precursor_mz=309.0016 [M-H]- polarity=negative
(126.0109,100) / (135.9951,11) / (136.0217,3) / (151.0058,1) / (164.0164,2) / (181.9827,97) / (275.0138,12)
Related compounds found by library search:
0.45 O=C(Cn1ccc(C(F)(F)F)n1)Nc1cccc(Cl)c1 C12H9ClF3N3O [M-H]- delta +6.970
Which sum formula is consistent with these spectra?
C14H12Cl2N2S
What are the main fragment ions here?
181.9827 C8H5ClNS-, 126.0109 C6H5ClN-
Name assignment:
N-(3-chlorobenzyl)-N'-(4-chlorophenyl)thiourea
Inferred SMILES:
S=C(NCc1cccc(Cl)c1)Nc1ccc(Cl)cc1
Which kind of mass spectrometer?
Orbitrap ID-X
CE:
NCE 30%
